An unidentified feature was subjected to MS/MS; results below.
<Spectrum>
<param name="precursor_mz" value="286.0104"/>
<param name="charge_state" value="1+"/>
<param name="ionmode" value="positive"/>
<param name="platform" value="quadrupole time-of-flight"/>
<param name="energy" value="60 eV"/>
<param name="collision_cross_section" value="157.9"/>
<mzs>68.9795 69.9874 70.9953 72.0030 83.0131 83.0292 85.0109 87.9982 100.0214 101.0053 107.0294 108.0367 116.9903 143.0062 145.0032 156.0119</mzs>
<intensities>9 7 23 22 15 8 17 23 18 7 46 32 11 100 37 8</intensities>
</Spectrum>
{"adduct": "[M+H]+", "neutral_mass": "285.0027", "precursor_ion": "C12H10ClFNO2S+", "fragments": "156.0119 C6H6NO2S+; 143.0062 C7H5ClF+; 108.0367 C7H5F+; 107.0294 C7H4F+; 100.0214 C4H6NS+", "formula": "C12H9ClFNO2S", "rdbe": "8", "groups": "carboxylic acid; benzene ring; thiazole; aryl fluoride; aryl chloride", "smiles": "c1cc(Cc2nc(C)c(C(=O)O)s2)c(Cl)cc1F"}
